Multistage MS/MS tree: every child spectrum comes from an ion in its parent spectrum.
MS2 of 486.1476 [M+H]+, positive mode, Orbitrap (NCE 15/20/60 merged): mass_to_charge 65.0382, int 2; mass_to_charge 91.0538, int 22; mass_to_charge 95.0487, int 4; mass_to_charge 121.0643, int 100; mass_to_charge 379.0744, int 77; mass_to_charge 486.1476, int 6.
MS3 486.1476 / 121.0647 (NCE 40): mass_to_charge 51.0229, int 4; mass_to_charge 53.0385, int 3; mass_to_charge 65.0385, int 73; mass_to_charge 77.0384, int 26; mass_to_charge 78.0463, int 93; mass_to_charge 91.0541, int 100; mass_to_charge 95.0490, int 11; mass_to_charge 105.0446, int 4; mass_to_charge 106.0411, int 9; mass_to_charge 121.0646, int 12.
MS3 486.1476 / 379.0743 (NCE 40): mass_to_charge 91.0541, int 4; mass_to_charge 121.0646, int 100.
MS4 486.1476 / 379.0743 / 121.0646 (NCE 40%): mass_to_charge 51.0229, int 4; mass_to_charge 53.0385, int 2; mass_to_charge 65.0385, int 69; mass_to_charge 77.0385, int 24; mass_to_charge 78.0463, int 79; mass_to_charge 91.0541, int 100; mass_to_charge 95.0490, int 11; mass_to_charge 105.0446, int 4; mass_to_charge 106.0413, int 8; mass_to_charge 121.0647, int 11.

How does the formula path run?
C27H24N3O4S+, minus C19H15N3O3S gives C8H9O+
C27H24N3O4S+, minus C7H9N gives C20H15N2O4S+, minus C12H6N2O3S gives C8H9O+
1. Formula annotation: C27H23N3O4S
2. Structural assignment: COc1cccc(Cn2c(SCC(=O)NCc3ccccc3)nc3c(oc4ccccc43)c2=O)c1
